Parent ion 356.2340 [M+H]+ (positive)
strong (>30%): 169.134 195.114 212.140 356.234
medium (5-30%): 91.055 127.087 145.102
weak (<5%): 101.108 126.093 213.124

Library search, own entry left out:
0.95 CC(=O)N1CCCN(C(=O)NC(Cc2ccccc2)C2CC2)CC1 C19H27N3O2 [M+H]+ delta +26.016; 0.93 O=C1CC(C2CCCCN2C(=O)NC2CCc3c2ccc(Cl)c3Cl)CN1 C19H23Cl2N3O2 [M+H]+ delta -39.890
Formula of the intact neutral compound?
C21H29N3O2
Which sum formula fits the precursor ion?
C21H30N3O2+
Structure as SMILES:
O=C(NC(Cc1ccccc1)C1CC1)N1CCCN(C(=O)C2CC2)CC1
MS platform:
Bruker timsTOF Pro 2
Which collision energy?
20 eV
CCS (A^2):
180.8
